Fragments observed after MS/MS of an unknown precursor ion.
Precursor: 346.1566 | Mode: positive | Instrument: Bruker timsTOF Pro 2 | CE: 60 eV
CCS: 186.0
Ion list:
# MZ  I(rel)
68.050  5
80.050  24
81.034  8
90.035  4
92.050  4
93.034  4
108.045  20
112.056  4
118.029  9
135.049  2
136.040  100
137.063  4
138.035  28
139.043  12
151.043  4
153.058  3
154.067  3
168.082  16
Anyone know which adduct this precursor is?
[M+H]+
Identify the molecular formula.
C18H20FN3O3
Structure, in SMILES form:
COc1cc(F)ccc1N1CCN(C(=O)c2c[nH]c(=O)cc2C)CC1
